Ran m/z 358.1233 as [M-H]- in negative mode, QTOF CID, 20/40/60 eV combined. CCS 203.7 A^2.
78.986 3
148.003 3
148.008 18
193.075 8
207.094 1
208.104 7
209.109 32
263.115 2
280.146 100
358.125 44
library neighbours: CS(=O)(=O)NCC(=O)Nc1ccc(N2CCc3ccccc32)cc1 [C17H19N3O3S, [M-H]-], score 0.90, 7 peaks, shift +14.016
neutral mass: 359.1304
candidate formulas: C18H21N3O3S (+0.6 ppm), C11H27ClN5O2PS (-1.6 ppm), C21H17F4N (+2.4 ppm), C18H21F4NS (-7.0 ppm); 78 CHNOPSFCl formulas within 10 ppm
formula: C18H21N3O3S
smiles: CC(NS(C)(=O)=O)C(=O)Nc1ccc(N2CCc3ccccc32)cc1
